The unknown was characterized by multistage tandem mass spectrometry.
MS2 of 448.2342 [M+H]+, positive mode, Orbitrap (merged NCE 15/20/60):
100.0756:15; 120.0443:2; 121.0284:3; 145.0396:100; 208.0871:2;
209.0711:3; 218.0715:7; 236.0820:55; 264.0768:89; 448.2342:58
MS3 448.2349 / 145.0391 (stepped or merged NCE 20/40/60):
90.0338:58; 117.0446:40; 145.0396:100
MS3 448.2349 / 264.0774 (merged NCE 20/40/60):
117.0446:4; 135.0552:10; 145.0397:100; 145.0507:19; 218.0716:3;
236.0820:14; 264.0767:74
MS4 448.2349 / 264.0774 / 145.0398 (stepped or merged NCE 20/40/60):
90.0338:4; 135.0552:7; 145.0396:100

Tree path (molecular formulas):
C25H30N5O3+, minus C17H25N3O2 gives C8H5N2O+
C25H30N5O3+, minus C10H20N2O gives C15H10N3O2+, minus C7H5NO gives C8H5N2O+
FORMULA	C25H29N5O3
SMILES	O=C(Nc1cccc(C(=O)N2CCCC(CN3CCOCC3)C2)c1)c1ccc2nc[nH]c2c1
